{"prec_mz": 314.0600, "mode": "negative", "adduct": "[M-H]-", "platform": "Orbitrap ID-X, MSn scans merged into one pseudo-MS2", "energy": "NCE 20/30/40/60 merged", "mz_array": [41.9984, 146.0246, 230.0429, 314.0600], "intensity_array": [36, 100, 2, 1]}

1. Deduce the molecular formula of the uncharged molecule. C15H13N3O3S
2. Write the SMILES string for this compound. O=C(CCCN1C(=O)c2ccccc2C1=O)Nc1nccs1
3. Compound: 4-(1,3-dioxo-2,3-dihydro-1H-isoindol-2-yl)-N-(1,3-thiazol-2-yl)butanamide
